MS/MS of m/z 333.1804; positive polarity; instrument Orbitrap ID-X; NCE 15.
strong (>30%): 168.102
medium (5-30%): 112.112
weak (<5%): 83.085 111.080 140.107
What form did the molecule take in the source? [M+H]+
Possible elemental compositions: C18H24N2O4 (-1.5 ppm), C18H27ClF2O (+3.8 ppm), C9H23F3N8S (+3.8 ppm); 19 CHNOPSFCl formulas within 5 ppm
Assigned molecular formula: C18H24N2O4
Annotated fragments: 168.102 C9H14NO2+, 140.107 C8H14NO+, 112.112 C7H14N+, 83.085 C6H11+
Output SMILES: COC(=O)c1ccc(NC(=O)CNC(=O)C2CCCCC2)c(C)c1
What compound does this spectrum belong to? Methyl 4-(2-(cyclohexanecarboxamido)acetamido)-3-methylbenzoate
